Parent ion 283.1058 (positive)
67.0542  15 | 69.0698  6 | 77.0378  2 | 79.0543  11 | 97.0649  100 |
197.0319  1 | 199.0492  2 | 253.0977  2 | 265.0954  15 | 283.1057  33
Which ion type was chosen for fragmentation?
[M+H-CH3OH]+
Possible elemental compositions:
C15H17F3N2O2 (+1.7 ppm), C13H22F3O3P (-3.6 ppm), C12H24ClFN2O2S (+5.2 ppm), C15H20F2N2OS (-5.4 ppm), C13H16F6N2 (+9.5 ppm); 47 CHNOPSFCl formulas within 10 ppm
Which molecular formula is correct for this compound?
C15H17F3N2O2
Calculated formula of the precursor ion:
C14H14F3N2O+
Precursor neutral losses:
H2O (water) to 265.0954
Q: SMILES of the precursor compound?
COC1(CNc2cc(C#N)ccc2C(F)(F)F)CCOCC1
MS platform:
Bruker timsTOF Pro 2
Which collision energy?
20 eV
CCS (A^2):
159.5
